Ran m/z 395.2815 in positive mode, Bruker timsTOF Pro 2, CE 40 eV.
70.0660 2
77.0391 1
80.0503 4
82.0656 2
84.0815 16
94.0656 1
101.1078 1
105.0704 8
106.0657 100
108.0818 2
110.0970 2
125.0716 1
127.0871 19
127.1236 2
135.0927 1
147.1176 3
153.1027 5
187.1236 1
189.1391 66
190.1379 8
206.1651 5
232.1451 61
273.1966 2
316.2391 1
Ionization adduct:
[M+H]+
Empirical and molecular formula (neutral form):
C24H34N4O
Candidate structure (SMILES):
Cc1cccc(C(C)(C)CNC(=O)NC2CCN(C(C)c3ccncc3)CC2)c1
